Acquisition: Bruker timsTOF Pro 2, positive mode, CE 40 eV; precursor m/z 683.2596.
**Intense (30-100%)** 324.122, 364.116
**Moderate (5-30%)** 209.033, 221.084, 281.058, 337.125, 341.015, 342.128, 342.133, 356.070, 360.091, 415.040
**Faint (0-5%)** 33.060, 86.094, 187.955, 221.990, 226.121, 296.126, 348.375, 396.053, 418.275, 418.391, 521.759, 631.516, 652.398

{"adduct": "[2M+H]+", "formula": "C19H19NO5", "fragments": "342.133 C19H20NO5+, 324.122 C19H18NO4+, 221.084 C15H11NO+", "name": "3-{2-[(3-methyl-2,3-dihydro-1,4-benzodioxin-2-yl)formamido]ethyl}benzoic acid", "smiles": "CC1Oc2ccccc2OC1C(=O)NCCc1cccc(C(=O)O)c1"}
